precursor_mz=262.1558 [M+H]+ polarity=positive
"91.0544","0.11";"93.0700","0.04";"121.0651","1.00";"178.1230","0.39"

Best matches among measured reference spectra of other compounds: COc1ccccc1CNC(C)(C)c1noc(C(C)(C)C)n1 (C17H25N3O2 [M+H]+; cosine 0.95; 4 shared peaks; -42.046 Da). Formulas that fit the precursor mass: C11H20FN3O3 (-1.3 ppm), C14H19N3O2 (+3.1 ppm), C12H24NO3P (-3.3 ppm), C9H19F4N3O (+8.0 ppm); 9 CHNOPSFCl formulas within 10 ppm. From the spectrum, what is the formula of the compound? C14H19N3O2. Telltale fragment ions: 91.0544 = benzyl/tropylium. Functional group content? methoxy; tertiary amine; benzene ring. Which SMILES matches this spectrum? COc1ccccc1CN(C)C(C)c1nc(C)no1. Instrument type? Bruker timsTOF Pro 2. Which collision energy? 20 eV. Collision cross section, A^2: 157.3.
